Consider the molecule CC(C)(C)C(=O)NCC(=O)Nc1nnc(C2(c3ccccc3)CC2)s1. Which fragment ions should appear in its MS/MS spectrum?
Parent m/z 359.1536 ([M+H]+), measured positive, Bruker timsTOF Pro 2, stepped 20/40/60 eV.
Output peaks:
|Ion m/z|Rel. Int. [%]|annotation|
|:---|:---|:---|
|115.0550|4|C9H7+|
|117.0704|7|C9H9+|
|142.0869|2|C7H12NO2+|
|143.0737|6||
|147.0247|2||
|176.0537|6||
|189.0364|6||
|218.0754|100|C11H12N3S+|
|359.1547|9|C18H23N4O2S+|
